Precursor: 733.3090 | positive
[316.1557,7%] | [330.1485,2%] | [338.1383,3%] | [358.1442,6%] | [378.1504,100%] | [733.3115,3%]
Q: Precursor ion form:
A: [2M+Na]+
Q: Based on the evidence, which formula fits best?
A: C18H23F2NO4
Q: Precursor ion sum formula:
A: C36H46F4N2NaO8+
Q: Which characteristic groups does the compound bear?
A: amide, methoxy, benzene ring, morpholine
Q: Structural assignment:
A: C1CCCCC12CN(C(=O)c1cccc(OC)c1OC(F)F)CCO2
Q: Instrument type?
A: Bruker timsTOF Pro 2
Q: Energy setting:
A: 20/40/60 eV combined
Q: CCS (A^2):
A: 263.3
